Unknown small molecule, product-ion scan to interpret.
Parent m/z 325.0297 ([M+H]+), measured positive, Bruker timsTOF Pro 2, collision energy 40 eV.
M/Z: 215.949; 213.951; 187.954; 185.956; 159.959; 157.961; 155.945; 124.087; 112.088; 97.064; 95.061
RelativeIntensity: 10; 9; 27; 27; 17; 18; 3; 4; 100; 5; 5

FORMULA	C12H13BrN4O2
GROUPS	amide; pyridine; pyrazole; aryl bromide
SMILES	Cc1cc(NC(=O)Cn2cc(Br)ccc2=O)n(C)n1
